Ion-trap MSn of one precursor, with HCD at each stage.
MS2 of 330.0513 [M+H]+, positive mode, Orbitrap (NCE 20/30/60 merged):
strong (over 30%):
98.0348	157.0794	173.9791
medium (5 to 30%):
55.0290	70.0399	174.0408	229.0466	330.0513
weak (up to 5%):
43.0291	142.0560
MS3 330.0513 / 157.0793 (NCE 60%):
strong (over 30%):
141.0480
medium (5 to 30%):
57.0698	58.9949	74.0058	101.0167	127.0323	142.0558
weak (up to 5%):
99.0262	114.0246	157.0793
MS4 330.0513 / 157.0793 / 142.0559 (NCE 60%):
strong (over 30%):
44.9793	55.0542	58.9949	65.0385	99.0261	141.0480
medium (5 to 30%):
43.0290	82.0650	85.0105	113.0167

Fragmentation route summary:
C11H16N5OS3+, minus C4H3N3OS2 gives C7H13N2S+, minus CH3 gives C6H10N2S+
FORMULA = C11H15N5OS3
SMILES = C(Sc1nnc(N)s1)C(=O)Nc1nc(C(C)(C)C)cs1
